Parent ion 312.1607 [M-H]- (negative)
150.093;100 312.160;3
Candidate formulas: C10H25FN5O3P (+0.2 ppm), C19H23NO3 (+0.6 ppm), C17H25F2NS (+1.3 ppm), C12H29ClN3O2P (-2.0 ppm), C17H22F3NO (+8.4 ppm); 27 CHNOPSFCl formulas within 10 ppm. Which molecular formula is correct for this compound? C19H23NO3. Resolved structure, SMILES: CC(CNC(=O)C1CC2C=CC1CC2)(C(=O)O)c1ccccc1. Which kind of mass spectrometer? Bruker timsTOF Pro 2. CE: 20 eV. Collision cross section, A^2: 177.6.
